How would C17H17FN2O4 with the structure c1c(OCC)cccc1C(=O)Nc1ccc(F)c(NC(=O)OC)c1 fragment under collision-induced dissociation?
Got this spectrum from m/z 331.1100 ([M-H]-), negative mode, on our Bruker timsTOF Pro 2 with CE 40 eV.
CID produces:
(299.0860, 0.204) <C16H12FN2O3-> / (271.0514, 0.159) / (270.0445, 0.220) <C14H7FN2O3-> / (270.0353, 0.101) / (177.0103, 0.476) <C8H2FN2O2-> / (157.0038, 0.080) <C8HN2O2-> /
(92.0254, 1.000)
CCS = 200.4
